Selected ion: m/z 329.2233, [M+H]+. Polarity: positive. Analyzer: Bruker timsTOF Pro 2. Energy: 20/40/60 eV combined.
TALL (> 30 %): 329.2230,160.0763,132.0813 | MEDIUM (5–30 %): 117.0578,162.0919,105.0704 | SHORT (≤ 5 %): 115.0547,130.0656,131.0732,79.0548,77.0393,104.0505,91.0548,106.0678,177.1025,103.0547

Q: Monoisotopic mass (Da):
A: 328.2151
Q: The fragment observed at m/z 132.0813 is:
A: C9H10N+
Q: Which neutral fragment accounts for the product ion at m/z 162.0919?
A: C10H17NO
Q: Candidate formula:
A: C20H28N2O2
Q: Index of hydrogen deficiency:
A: 8
Q: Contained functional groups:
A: amide, pyridine
Q: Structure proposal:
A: C1(c2ccc(C(=O)NCC3CCC4(CCCCC4)O3)c(C)n2)CC1
Q: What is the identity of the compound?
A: 6-cyclopropyl-2-methyl-N-({1-oxaspiro[4.5]decan-2-yl}methyl)pyridine-3-carboxamide
